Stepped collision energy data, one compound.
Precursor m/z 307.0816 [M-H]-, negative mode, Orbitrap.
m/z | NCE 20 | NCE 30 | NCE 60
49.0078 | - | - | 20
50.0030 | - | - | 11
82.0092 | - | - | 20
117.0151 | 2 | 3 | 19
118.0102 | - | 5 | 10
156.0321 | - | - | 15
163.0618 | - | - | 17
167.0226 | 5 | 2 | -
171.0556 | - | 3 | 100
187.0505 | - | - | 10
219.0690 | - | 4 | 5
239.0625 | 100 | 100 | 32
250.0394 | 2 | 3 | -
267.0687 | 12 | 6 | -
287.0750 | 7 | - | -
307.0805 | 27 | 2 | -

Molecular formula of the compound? C11H12F4N4O2
Name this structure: [3,5-bis(difluoromethyl)-5-hydroxy-4,5-dihydro-1H-pyrazol-1-yl](1,5-dimethyl-1H-pyrazol-3-yl)methanone
What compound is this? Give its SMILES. Cc1cc(C(=O)N2N=C(C(F)F)CC2(O)C(F)F)nn1C
